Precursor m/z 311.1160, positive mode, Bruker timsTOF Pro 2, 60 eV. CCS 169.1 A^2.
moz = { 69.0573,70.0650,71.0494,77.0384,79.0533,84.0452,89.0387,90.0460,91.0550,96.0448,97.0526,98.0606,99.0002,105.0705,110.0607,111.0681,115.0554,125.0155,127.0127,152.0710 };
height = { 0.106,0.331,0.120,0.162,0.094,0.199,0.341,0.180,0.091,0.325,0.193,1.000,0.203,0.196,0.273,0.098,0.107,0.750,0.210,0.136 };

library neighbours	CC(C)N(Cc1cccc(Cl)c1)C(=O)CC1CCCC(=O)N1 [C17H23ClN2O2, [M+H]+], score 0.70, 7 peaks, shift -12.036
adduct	[M+H]+
candidate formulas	C15H19ClN2O3 (+1.0 ppm), C14H19N2O4P (+1.5 ppm), C13H15FN4O4 (+3.2 ppm), C8H15F5N4O3 (+7.4 ppm), C18H15FN2O2 (-9.8 ppm); 45 CHNOPSFCl formulas within 10 ppm
formula	C15H19ClN2O3
smiles	Cc1cc(Cl)ccc1OC(C)C(=O)NC1CCC(=O)NC1
